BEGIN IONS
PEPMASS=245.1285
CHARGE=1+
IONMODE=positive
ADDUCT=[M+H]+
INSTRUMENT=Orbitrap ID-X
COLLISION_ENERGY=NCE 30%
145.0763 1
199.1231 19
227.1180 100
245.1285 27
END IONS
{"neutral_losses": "H2O (water) to 227.1180, CH2O2 (formic acid (or H2O + CO)) to 199.1231", "formula": "C14H16N2O2", "name": "2-(1H-1,3-benzodiazol-2-yl)cyclohexane-1-carboxylic acid", "smiles": "O=C(O)C1CCCCC1c1nc2ccccc2[nH]1"}
